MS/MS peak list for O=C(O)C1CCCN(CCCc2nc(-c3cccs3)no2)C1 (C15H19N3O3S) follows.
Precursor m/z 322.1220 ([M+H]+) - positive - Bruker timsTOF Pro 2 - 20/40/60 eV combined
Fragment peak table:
strong (>30%): 150.9968 [C6H3N2OS+] 198.1136 322.1223 [C15H20N3O3S+]
medium (5-30%): 123.0016 [C5H3N2S+] 128.0710 [C6H10NO2+] 152.1083 [C9H14NO+] 165.0490 [C8H9N2S+] 193.0443 [C9H9N2OS+]
weak (<5%): 84.0817 [C5H10N+] 95.9911 124.1127 [C8H14N+] 130.0877 [C6H12NO2+] 142.0881 [C7H12NO2+] 170.1182 [C9H16NO2+]
